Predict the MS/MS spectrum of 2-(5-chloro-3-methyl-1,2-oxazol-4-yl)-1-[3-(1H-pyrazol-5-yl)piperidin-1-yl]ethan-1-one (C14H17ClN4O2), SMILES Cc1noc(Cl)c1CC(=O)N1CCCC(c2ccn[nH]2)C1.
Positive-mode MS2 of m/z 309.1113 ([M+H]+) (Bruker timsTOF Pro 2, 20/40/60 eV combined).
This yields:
Abundant [over 30%]: 152.119 [C8H14N3+] 309.112 [C14H18ClN4O2+]
Less abundant [5 to 30%]: 75.995 [C2H3ClN+] 81.045 [C4H5N2+] 83.060 [C4H7N2+] 96.045 [C5H6NO+] 123.092 [C7H11N2+] 130.006 [C5H5ClNO+] 133.076 [C8H9N2+] 135.092 [C8H11N2+] 150.103 [C8H12N3+] 178.098 [C9H12N3O+] 188.119 229.146 [C13H17N4+] 245.140 [C13H17N4O+] 273.135 [C14H17N4O2+]
CCS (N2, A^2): 164.2
